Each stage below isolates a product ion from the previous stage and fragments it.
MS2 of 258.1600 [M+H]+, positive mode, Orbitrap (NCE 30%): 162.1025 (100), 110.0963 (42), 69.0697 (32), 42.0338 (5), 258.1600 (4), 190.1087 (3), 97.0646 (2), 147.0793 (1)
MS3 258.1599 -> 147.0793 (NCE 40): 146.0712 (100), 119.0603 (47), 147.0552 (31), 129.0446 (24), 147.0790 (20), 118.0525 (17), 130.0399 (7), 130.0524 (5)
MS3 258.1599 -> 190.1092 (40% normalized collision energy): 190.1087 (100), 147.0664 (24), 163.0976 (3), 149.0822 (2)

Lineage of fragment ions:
C15H20N3O+ -(C7H11O)-> C8H9N3+
Formula: C15H19N3O
Smiles: CN(C(=O)C1CCCC1)c1nc2ccccc2n1C
